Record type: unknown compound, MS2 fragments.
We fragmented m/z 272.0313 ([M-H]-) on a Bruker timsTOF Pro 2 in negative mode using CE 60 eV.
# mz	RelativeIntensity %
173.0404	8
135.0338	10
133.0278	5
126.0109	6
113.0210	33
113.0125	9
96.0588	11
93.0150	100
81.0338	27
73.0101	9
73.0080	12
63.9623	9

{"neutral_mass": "273.0384", "precursor_ion": "C10H8F2N3O2S-", "fragments": "113.0210 C6H3F2-, 93.0150 C6H2F-, 73.0080 C6H-, 63.9623 O2S-", "formula": "C10H9F2N3O2S", "rdbe": "7", "groups": "aniline nitrogen, sulfonamide, benzene ring, pyrazole, aryl fluoride", "smiles": "Cn1ccc(NS(=O)(=O)c2ccc(F)cc2F)n1"}
